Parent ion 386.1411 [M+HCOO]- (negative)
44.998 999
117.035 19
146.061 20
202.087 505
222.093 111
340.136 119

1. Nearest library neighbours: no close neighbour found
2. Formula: C20H20FNO3
3. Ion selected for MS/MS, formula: C21H21FNO5-
4. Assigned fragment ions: 340.136 C20H19FNO3-, 222.093 C12H13FNO2-, 202.087 C12H12NO2-
5. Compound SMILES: CC(O)(CNC(=O)CCc1ccccc1F)c1cc2ccccc2o1
6. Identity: N-[2-(1-benzofuran-2-yl)-2-hydroxypropyl]-3-(2-fluorophenyl)propanamide
7. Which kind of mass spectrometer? Orbitrap ID-X
8. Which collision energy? NCE 20%
